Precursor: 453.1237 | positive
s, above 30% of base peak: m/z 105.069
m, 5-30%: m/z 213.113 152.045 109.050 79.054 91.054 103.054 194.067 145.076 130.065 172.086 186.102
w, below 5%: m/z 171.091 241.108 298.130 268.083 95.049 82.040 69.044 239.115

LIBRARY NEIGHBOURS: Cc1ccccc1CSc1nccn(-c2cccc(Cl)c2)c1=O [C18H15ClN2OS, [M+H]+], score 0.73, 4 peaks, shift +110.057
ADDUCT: [M+H]+
FORMULA: C22H18ClFN6O2
RDBE: 16
SMILES: Cn1c(=O)c2c(n(C)c1=O)n1c(-c3c(F)cccc3Cl)nnc1n2CCc1ccccc1
INSTRUMENT: Orbitrap ID-X
COLLISION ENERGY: 60% (normalized)
